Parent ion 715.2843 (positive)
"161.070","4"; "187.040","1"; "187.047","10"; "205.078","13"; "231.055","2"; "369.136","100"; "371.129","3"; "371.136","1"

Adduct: [2M+Na]+
Formula: C17H22N4O2S
Precursor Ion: C34H44N8NaO4S2+
Fragments: 369.136 C17H22N4NaO2S+; 205.078 C9H14N2NaS+; 161.070 C9H9N2O+
Smiles: COc1cccc(CNC(=O)NCCc2nc3c(s2)CCCC3)n1
Instrument: Bruker timsTOF Pro 2
Collision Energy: stepped 20/40/60 eV
Ccs: 256.0
